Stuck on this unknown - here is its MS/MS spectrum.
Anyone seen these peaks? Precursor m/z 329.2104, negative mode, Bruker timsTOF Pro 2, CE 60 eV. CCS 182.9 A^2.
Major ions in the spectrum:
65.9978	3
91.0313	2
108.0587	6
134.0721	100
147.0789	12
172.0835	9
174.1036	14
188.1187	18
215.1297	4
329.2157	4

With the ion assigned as [M-H]-, the free molecule has mass 329.2104 + 1.0073 = 330.2177.
My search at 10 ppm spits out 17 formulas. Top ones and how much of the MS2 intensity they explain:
C14H27FN6O2 -0.8 ppm, 79%
C19H29F3O +1.9 ppm, 83%
C17H26N6O +2.6 ppm, 95%
C21H30O3 -5.5 ppm, 83%
C16H30N2O5 +6.7 ppm, 80%
Annotation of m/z 215.1297 as C12H15N4- requires C17H26N6O; C21H30O3 cannot supply it.
C17H26N6O accounts for the largest share of fragment intensity and is selected (+2.6 ppm, RDBE 8).
Which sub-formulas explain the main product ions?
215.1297 C12H15N4-, loss of C5H10N2O
188.1187 C11H14N3-, loss of C6H11N3O
174.1036 C10H12N3-, loss of C7H13N3O
134.0721 C7H8N3-, loss of C10H17N3O
108.0587 C5H6N3-, loss of C12H19N3O
65.9978 C3NO-, loss of C14H25N5
Product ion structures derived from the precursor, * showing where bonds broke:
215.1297 *N1CC(c2nc(C3CC3)n[nH]2)C(C2CC2)C1
174.1036 *C(c1nc(C2CC2)n[nH]1)C(*)C1CC1
134.0721 *CC(*)c1nc(C2CC2)n[nH]1
108.0587 *c1nc(C2CC2)n[nH]1
The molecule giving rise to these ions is O=C1NCCN1CCN1CC(c2nc(C3CC3)n[nH]2)C(C2CC2)C1 (C17H26N6O).
